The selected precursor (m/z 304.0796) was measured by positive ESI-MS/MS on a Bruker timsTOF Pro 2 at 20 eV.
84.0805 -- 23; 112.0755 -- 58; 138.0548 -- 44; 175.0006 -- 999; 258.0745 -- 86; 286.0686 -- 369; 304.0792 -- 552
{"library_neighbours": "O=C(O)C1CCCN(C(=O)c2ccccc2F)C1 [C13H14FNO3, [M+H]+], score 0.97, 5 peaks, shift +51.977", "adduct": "[M+H]+", "formula": "C13H12F3NO4", "fragments": "286.0686 C13H11F3NO3+, 258.0745 C12H11F3NO2+, 175.0006 C7H2F3O2+", "groups": "carboxylic acid, amide, phenol, benzene ring, pyrrolidine, aryl fluoride", "smiles": "CC1CN(C(=O)c2cc(F)c(F)c(O)c2F)CC1C(=O)O"}
